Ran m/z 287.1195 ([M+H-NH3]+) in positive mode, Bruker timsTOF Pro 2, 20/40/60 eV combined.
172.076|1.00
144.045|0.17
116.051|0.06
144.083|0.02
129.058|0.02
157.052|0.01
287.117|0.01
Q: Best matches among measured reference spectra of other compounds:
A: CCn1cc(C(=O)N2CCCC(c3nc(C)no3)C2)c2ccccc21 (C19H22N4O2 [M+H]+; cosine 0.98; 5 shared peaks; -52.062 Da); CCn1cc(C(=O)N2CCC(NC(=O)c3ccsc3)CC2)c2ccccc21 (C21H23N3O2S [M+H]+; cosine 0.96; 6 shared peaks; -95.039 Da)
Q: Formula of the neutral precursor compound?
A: C16H18FN3O2
Q: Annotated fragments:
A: 172.076 C11H10NO+; 144.045 C6H7FNO2+; 116.051 C5H7FNO+
Q: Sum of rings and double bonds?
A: 9
Q: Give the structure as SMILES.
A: O=C(N)C1CC(F)CN1C(=O)c1cn(CC)c2ccccc12
